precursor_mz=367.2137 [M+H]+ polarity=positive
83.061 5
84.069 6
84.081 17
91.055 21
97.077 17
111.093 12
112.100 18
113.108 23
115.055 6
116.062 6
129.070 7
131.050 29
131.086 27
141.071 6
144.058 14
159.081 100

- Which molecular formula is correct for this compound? C21H26N4O2
- What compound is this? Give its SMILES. c1ccc2c(CC(=O)N3CCN(CC)C(c4ncc[nH]4)C3)c(CC)oc2c1
- MS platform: Bruker timsTOF Pro 2
- Energy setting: 60 eV
- CCS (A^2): 181.3
